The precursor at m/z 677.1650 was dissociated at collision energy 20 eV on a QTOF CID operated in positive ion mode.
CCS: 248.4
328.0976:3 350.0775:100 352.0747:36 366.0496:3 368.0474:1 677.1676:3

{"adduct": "[2M+Na]+", "formula": "C15H18ClNO5", "precursor_ion": "C30H36Cl2N2NaO10+"}
